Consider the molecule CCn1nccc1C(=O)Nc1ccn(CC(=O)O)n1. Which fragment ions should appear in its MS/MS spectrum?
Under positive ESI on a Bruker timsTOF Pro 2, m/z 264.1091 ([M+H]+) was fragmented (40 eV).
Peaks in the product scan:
{95.0244 / 1000 (C4H3N2O+); 218.0676 / 549 (C9H8N5O2+); 122.0353 / 306 (C5H4N3O+); 96.0560 / 275 (C4H6N3+); 123.0557 / 209 (C6H7N2O+); 97.0765 / 132 (C5H9N2+); 142.0614 / 114 (C5H8N3O2+); 81.0454 / 95 (C4H5N2+); 69.0454 / 82 (C3H5N2+); 144.0560 / 79; 190.0628 / 79; 246.0991 / 56 (C11H12N5O2+); 94.0404 / 36 (C4H4N3+); 160.0622 / 33 (C7H6N5+)}
